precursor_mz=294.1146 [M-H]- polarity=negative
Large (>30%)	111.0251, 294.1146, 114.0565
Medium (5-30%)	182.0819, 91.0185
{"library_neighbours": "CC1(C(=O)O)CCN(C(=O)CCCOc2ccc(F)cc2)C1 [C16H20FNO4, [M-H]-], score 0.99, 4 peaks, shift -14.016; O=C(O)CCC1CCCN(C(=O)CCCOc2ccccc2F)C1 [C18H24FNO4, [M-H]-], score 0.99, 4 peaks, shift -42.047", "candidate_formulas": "C12H23Cl2N3O (+0.2 ppm), C15H18FNO4 (-0.4 ppm), C8H18FN7O2S (-2.7 ppm), C13H26ClNS2 (+8.0 ppm); 26 CHNOPSFCl formulas within 10 ppm", "formula": "C15H18FNO4", "fragments": "182.0819 C9H12NO3-, 114.0565 C5H8NO2-, 111.0251 C6H4FO-, 91.0185 C6H3O-", "rdbe": "7", "smiles": "O=C(O)C1CCN(C(=O)CCCOc2ccc(F)cc2)C1", "name": "1-[4-(4-fluorophenoxy)butanoyl]pyrrolidine-3-carboxylic acid", "instrument": "Bruker timsTOF Pro 2", "collision_energy": "20/40/60 eV combined", "ccs": "168.3"}
